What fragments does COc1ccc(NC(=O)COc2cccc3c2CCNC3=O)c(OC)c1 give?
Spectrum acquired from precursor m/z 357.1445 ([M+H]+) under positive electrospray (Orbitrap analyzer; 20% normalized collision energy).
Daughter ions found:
+++ (30-100%): 357.1443 [C19H21N2O5+]
++ (5-30%): 166.0864 [C9H12NO2+] 195.0892 [C10H13NO3+]
+ (0-5%): 153.0785 [C8H11NO2+] 154.0862 [C8H12NO2+] 204.0657 [C11H10NO3+] 339.1338 [C19H19N2O4+]
